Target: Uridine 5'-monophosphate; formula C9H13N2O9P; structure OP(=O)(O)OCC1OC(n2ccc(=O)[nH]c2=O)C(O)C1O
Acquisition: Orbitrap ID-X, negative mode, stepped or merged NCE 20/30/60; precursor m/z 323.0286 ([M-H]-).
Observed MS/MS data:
LOW ABUNDANCE (<5%) at m/z 41.998 [CNO-]; 192.990.
LESS ABUNDANT (5-30%) at m/z 111.020 [C4H3N2O2-]; 138.980 [C2H4O5P-]; 147.031; 150.980 [C3H4O5P-]; 211.001 [C5H8O7P-]; 280.022 [C8H11NO8P-].
ABUNDANT (>30%) at m/z 78.959 [O3P-]; 96.969 [H2O4P-]; 323.027 [C9H12N2O9P-].
